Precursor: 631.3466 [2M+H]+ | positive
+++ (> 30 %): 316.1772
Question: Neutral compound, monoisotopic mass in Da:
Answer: 315.1695
Question: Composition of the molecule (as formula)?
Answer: C16H21N5O2
Question: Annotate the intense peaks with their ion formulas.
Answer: 316.1772 C16H22N5O2+
Question: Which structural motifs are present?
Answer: amide
Question: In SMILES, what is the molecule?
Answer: Cc1cc(C(=O)N2CCn3c(C4CCCC4)nnc3C2C)on1
Question: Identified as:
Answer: 5-{3-cyclopentyl-8-methyl-5H,6H,7H,8H-[1,2,4]triazolo[4,3-a]pyrazine-7-carbonyl}-3-methyl-1,2-oxazole
Question: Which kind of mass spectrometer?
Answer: Bruker timsTOF Pro 2
Question: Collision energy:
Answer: 40 eV
Question: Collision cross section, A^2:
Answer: 291.4
